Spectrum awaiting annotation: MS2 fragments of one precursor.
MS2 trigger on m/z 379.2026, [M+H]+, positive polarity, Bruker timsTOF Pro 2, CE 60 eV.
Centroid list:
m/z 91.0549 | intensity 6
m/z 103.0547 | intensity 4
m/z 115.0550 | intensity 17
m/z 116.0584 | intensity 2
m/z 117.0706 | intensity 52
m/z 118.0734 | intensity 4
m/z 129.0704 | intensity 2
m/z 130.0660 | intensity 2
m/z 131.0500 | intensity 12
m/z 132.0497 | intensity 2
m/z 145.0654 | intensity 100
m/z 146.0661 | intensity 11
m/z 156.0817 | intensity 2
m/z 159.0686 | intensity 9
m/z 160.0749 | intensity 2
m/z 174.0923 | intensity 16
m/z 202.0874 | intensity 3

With [M+H]+ as the ion type, we get M = 379.2026 - 1.0073 = 378.1953.
Entry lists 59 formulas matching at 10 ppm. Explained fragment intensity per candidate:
C20H27FN2O4 -0.4 ppm, 93%
C23H26N2O3 +2.6 ppm, 93%
C17H27N6O2P +5.3 ppm, 93%
Parsimony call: C23H26N2O3 (+2.6 ppm, RDBE 12) beats C20H27FN2O4, which covers the fragments equally but needs more heteroatom kinds.
Diagnostic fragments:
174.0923 C11H12NO+, loss of C12H15NO2
159.0686 C10H9NO+, loss of C13H18NO2
145.0654 C10H9O+, loss of C13H18N2O2
131.0500 C9H7O+, loss of C14H20N2O2
117.0706 C9H9+, loss of C14H18N2O3
115.0550 C9H7+, loss of C14H20N2O3
103.0547 C8H7+, loss of C15H20N2O3
91.0549 C7H7+, loss of C16H20N2O3; benzyl/tropylium
Putative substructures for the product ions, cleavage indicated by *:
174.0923 *C(=O)Nc1c(CC)cccc1CC
On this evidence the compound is N-(2,6-diethylphenyl)-2-(4,4-dimethyl-1,3-dioxo-1,2,3,4-tetrahydroisoquinolin-2-yl)acetamide (C23H26N2O3), SMILES CCc1cccc(CC)c1NC(=O)CN1C(=O)c2ccccc2C(C)(C)C1=O.
